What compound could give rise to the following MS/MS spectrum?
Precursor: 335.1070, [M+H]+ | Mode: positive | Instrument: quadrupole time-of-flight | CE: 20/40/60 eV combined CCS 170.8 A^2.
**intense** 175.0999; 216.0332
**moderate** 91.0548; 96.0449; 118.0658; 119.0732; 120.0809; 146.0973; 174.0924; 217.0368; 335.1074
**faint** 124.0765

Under [M+H]+, neutral M equals 335.1070 - 1.0073 = 334.0997 Da.
Mass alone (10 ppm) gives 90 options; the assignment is C16H18N2O4S, error +3.0 ppm, RDBE 9.
Peak-by-peak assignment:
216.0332 C8H10NO4S+, loss of C8H9N
175.0999 C11H13NO+, loss of C5H6NO3S
174.0924 C11H12NO+, loss of C5H7NO3S
146.0973 C10H12N+, loss of C6H7NO4S
120.0809 C8H10N+, loss of C8H9NO4S
119.0732 C8H9N+, loss of C8H10NO4S
118.0658 C8H8N+, loss of C8H11NO4S
96.0449 C5H6NO+, loss of C11H13NO3S
91.0548 C7H7+, loss of C9H12N2O4S; benzyl/tropylium
Fragment-to-structure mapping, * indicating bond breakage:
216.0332 *C(=O)C(C)S(=O)(=O)Cc1cc(C)on1
175.0999 *C(C)C(=O)N1CCc2ccccc21
174.0924 *C(C)C(=O)N1CCc2ccccc21
120.0809 *N1CCc2ccccc21
The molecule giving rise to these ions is Cc1cc(CS(=O)(=O)C(C)C(=O)N2CCc3ccccc32)no1 (C16H18N2O4S).
